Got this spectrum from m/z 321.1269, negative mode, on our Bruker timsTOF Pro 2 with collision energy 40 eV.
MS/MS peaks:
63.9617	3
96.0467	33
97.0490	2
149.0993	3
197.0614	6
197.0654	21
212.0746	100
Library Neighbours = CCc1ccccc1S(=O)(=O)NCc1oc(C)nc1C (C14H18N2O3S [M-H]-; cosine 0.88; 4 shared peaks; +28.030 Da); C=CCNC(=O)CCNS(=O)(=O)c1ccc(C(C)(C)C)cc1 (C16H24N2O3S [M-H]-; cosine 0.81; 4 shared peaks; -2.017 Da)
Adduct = [M-H]-
Neutral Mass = 322.1351
Formula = C16H22N2O3S
Fragments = 212.0746 C10H14NO2S-; 197.0654 C10H13O2S-; 96.0467 C5H6NO-
Groups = sulfonamide; benzene ring
Smiles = O=S(=O)(NCc1oc(C)nc1C)c1ccc(C(C)(C)C)cc1
